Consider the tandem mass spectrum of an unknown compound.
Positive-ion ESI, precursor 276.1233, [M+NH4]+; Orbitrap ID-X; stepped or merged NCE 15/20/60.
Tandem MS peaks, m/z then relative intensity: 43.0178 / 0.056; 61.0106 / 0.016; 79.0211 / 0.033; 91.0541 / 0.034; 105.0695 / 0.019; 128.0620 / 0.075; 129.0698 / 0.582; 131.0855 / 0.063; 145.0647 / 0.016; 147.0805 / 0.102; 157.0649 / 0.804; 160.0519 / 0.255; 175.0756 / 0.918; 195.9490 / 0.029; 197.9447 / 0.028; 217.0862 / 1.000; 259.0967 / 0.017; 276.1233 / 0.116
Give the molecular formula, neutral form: C15H14O4. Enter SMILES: CC(=O)Oc1cc(C)c(OC(C)=O)c2ccccc12. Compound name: Acetomenaphthone.
